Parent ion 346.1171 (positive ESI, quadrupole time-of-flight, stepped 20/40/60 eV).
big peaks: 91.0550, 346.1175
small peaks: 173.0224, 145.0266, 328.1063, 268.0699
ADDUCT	[M+H]+
CANDIDATE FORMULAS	C13H12FN9O2 (+0.1 ppm), C18H14F3N3O (+2.7 ppm), C14H21Cl2N5O (-7.2 ppm), C19H20ClNO3 (-9.7 ppm); 74 CHNOPSFCl formulas within 10 ppm
FORMULA	C18H14F3N3O
SMILES	O=C(Nc1ccnn1Cc1ccccc1)c1cccc(C(F)(F)F)c1
